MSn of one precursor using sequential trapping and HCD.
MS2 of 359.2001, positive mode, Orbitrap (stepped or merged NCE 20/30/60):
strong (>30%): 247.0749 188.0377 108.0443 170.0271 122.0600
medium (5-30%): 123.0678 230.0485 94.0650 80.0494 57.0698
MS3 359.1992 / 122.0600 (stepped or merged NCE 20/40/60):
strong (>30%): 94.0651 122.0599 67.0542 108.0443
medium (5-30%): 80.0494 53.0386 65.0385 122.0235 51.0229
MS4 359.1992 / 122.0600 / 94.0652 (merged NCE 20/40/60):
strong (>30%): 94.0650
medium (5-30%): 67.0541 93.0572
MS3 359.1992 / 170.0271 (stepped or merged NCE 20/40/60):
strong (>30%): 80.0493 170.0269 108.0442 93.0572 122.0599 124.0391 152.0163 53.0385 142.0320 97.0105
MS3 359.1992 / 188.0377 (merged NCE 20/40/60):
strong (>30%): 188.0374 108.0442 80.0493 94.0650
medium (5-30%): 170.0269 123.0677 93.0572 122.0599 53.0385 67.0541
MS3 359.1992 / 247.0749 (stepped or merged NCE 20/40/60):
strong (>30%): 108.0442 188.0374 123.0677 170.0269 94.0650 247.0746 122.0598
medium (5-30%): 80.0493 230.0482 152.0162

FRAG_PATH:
C17H31N2O4S+, minus C10H23NO3S gives C7H8NO+, minus CO gives C6H8N+
C17H31N2O4S+, minus C10H23NO2 gives C7H8NO2S+
C17H31N2O4S+, minus C10H21NO gives C7H10NO3S+
C17H31N2O4S+, minus C8H16 gives C9H15N2O4S+
Ion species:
[M+H]+
Q: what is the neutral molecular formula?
C17H30N2O4S
Which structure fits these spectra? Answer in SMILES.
CC(=O)N1CC2(C1)C(C(=O)NC(C)(C)CC(C)(C)C)CCS2(=O)=O
